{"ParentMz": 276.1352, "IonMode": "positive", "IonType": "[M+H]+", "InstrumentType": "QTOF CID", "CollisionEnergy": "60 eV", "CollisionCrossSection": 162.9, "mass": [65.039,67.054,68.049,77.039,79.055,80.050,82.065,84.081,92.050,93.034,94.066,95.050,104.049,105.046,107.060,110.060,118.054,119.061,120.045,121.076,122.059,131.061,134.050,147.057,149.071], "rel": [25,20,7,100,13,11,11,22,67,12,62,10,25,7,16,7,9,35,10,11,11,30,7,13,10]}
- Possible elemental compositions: C11H18FN3O4 (-0.8 ppm), C13H22ClNO3 (-3.3 ppm), C14H17N3O3 (+3.4 ppm); 18 CHNOPSFCl formulas within 10 ppm
- Determine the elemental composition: C14H17N3O3
- Structural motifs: carboxylic acid; amide; piperidine; pyrimidine
- Candidate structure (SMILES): O=C(O)C1CCCN(C(=O)c2cncnc2C2CC2)C1
